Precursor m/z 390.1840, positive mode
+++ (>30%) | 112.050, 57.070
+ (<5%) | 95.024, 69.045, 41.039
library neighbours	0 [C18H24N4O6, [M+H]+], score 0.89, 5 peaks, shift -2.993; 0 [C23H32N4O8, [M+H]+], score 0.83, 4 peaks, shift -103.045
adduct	[M+H]+
neutral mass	389.1762
candidate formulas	C18H29F2N3S2 (-1.0 ppm), C17H25F2N3O5 (+1.3 ppm), C13H24FN9O2S (+2.4 ppm), C13H32N3O6PS (+4.6 ppm), C17H29Cl2N5O (+4.6 ppm); 45 CHNOPSFCl formulas within 5 ppm
formula	C17H25F2N3O5
precursor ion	C17H26F2N3O5+
fragments	112.050 C4H6N3O+; 57.070 C4H9+
groups	amide, alcohol, pyrimidine
smiles	CCCC(CCC)C(=O)Nc1ccn(C2OC(CO)C(O)C2(F)F)c(=O)n1
instrument	Orbitrap ID-X
collision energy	NCE 60%
